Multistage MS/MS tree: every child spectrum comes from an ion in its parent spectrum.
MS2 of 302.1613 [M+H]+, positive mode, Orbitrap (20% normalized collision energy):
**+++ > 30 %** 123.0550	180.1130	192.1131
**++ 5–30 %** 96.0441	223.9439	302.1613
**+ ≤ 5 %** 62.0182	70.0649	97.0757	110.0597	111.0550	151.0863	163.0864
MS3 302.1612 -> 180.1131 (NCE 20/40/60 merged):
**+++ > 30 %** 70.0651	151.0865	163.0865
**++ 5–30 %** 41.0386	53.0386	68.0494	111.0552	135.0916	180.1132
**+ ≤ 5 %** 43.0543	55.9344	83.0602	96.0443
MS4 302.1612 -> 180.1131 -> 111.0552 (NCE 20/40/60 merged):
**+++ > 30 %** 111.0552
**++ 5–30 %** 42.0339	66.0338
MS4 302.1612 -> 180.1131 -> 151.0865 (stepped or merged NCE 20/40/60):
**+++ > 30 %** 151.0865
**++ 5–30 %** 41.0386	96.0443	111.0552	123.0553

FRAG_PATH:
C15H20N5O2+ -(C6H6N2O)-> C9H14N3O+ -(C4H7N)-> C5H7N2O+
C15H20N5O2+ -(C6H6N2O)-> C9H14N3O+ -(CH3N)-> C8H11N2O+
FORMULA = C15H19N5O2
SMILES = Cc1ccc(OC2CCN(C(=O)c3c(C)n[nH]c3C)C2)nn1
